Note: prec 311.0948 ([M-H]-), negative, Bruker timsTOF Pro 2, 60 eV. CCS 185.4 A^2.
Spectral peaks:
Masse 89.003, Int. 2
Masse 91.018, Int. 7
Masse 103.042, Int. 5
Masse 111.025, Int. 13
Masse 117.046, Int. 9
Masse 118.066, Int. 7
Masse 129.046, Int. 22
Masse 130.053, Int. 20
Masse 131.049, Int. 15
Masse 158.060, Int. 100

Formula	C16H13FN4O2
Smiles	c1cc(NC(=O)c2ccc(F)cc2O)ccc1-c1ncn(C)n1
